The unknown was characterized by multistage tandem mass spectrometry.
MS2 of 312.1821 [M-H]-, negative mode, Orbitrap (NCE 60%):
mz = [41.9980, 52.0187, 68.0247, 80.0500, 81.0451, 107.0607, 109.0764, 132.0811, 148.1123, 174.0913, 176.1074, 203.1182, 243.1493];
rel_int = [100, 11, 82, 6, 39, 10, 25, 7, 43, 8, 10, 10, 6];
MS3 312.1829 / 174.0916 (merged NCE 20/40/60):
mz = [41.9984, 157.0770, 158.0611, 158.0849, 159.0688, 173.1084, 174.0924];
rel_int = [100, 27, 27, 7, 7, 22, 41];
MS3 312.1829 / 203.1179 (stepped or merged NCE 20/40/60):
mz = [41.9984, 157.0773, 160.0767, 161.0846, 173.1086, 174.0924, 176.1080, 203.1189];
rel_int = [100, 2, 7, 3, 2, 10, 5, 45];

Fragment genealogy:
C17H22N5O-, minus C6H10N4 gives C11H12NO-
C17H22N5O-, minus C5H7N3 gives C12H15N2O-
Question: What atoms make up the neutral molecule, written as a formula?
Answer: C17H23N5O
Question: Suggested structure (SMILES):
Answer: CC(C)(C)c1ccc(NC(=O)N2CC(Cn3ccnn3)C2)cc1
